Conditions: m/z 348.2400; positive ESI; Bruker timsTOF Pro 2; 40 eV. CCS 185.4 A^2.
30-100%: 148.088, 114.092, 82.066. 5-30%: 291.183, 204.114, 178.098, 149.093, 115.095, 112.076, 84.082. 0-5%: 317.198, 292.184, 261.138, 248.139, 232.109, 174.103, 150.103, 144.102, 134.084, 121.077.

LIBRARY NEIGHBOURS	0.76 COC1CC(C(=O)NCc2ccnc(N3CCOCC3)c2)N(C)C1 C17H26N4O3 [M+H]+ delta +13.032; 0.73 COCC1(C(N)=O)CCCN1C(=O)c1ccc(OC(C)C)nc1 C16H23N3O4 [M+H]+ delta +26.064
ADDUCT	[M+H]+
CANDIDATE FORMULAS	C18H29N5O2 (+1.7 ppm), C16H34N3O3P (-3.0 ppm), C13H30ClN9 (+4.2 ppm), C18H34FNO2S (+9.5 ppm); 14 CHNOPSFCl formulas within 10 ppm
FORMULA	C18H29N5O2
GROUPS	amide, methoxy, tertiary amine, pyridine, piperazine, pyrrolidine
SMILES	COC1CC(C(=O)NCc2ccnc(N3CCN(C)CC3)c2)N(C)C1
